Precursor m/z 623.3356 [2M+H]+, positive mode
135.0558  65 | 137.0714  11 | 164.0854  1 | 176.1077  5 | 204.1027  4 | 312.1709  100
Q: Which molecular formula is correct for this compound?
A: C18H21N3O2
Q: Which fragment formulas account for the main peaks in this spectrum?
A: 312.1709 C18H22N3O2+; 204.1027 C12H14NO2+; 176.1077 C11H14NO+; 137.0714 C7H9N2O+; 135.0558 C7H7N2O+
Q: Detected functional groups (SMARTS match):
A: amide, methoxy, benzene ring, pyridine
Q: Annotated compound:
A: 5-(6-methoxy-2,3,4,5-tetrahydro-1H-3-benzazepine-3-carbonyl)-N-methylpyridin-2-amine
Q: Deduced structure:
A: CNc1ccc(C(=O)N2CCc3cccc(OC)c3CC2)cn1
Q: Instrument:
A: Bruker timsTOF Pro 2
Q: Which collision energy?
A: 60 eV
Q: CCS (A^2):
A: 245.9
